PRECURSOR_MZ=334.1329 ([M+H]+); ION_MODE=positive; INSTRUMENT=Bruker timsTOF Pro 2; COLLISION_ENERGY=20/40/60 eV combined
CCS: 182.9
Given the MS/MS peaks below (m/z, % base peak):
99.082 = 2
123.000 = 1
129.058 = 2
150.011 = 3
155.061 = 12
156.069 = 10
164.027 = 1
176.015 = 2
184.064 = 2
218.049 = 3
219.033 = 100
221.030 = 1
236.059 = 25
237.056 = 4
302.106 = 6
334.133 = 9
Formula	C17H20ClN3O2
Neutral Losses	CH4O (methanol) to 302.106
Smiles	COCC(NC(=O)c1cc(C)n(-c2ccc(Cl)cc2)n1)C1CC1
Name	1-(4-chlorophenyl)-N-(1-cyclopropyl-2-methoxyethyl)-5-methyl-1H-pyrazole-3-carboxamide
